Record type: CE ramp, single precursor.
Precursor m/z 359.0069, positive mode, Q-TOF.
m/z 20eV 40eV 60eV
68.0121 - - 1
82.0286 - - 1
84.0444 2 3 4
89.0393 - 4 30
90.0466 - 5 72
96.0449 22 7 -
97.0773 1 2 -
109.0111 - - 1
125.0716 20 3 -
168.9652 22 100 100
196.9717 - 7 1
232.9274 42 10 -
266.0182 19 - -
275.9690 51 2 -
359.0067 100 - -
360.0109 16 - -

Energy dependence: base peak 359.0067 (C13H16BrN2O3S+) at low CE -> 168.9652 (C7H6Br+) at high CE.
Note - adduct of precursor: [M+H]+. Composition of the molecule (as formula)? C13H15BrN2O3S. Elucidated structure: Cc1cc(CN(C)S(=O)(=O)c2cc(Br)ccc2C)on1.
